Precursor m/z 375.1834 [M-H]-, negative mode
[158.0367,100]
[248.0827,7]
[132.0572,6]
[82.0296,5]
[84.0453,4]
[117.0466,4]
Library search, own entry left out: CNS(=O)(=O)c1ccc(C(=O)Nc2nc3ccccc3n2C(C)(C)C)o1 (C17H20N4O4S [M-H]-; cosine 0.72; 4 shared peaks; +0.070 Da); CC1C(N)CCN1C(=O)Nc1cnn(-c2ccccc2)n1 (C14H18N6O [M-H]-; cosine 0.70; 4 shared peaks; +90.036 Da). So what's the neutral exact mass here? 376.1899. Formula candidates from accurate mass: C22H24N4O2 (+2.0 ppm), C17H30FN2O4P (-5.4 ppm), C11H24N10O5 (-6.5 ppm), C10H30FN8O2PS (-7.3 ppm); 69 CHNOPSFCl formulas within 10 ppm. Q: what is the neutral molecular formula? C22H24N4O2. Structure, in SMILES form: CCCn1c(NC(=O)c2cccc(CN3CCCC3=O)c2)nc2ccccc21. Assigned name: 3-[(2-oxopyrrolidin-1-yl)methyl]-N-(1-propyl-1H-1,3-benzodiazol-2-yl)benzamide. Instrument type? Bruker timsTOF Pro 2. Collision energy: 60 eV. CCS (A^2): 200.0.
